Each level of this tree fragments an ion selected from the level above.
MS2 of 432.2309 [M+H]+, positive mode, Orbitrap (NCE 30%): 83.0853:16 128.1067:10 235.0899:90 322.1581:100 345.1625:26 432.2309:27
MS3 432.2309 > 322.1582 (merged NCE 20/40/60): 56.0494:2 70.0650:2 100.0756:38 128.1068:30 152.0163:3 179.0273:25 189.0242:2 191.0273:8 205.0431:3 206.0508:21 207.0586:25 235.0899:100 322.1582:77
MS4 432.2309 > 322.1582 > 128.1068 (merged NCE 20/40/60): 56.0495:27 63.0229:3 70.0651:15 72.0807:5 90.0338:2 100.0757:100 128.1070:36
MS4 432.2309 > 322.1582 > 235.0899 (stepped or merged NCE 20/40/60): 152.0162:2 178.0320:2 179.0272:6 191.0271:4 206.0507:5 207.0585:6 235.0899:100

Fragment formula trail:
C23H34N3O3S+ -(C7H10O)-> C16H24N3O2S+ -(C9H10N2OS)-> C7H14NO+
C23H34N3O3S+ -(C7H10O)-> C16H24N3O2S+ -(C4H9NO)-> C12H15N2OS+
FORMULA	C23H33N3O3S
SMILES	CCOc1cccc2sc(N(CCCN3CCOCC3)C(=O)C3CCCCC3)nc12
